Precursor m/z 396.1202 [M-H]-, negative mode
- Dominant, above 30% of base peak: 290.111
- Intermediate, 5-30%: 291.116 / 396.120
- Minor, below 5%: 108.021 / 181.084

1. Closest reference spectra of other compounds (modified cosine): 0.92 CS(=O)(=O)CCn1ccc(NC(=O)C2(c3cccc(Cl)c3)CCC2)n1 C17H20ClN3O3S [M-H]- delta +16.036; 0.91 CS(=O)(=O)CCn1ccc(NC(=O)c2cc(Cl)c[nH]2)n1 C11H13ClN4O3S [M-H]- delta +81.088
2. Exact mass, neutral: 397.1272
3. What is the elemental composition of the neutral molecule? C18H21F2N3O3S
4. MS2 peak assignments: 290.111 C15H14F2N3O-, 181.084 C11H11F2-, 108.021 C4H2N3O-
5. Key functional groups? amide, sulfone, benzene ring, pyrazole, aryl fluoride
6. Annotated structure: CS(=O)(=O)CCn1ccc(NC(=O)C2(c3cc(F)cc(F)c3)CCCC2)n1
7. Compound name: 1-(3,5-difluorophenyl)-N-[1-(2-methanesulfonylethyl)-1H-pyrazol-3-yl]cyclopentane-1-carboxamide
8. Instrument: Bruker timsTOF Pro 2
9. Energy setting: 20 eV
10. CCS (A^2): 193.2
